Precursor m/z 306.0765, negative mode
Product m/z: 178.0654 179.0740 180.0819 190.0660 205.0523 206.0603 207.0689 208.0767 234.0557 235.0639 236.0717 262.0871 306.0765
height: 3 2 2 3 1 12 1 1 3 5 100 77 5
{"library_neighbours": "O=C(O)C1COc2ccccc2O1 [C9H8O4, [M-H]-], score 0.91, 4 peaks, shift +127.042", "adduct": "[M-H]-", "formula": "C18H13NO4", "precursor_ion": "C18H12NO4-", "fragments": "262.0871 C17H12NO2-; 236.0717 C15H10NO2-; 235.0639 C15H9NO2-; 206.0603 C14H8NO-", "groups": "carboxylic acid, benzene ring, pyridine", "smiles": "O=C(O)c1cc(-c2ccc3c(c2)OCCO3)nc2ccccc12", "instrument": "Orbitrap ID-X, MSn scans merged into one pseudo-MS2", "collision_energy": "merged NCE 20/30/40/60"}
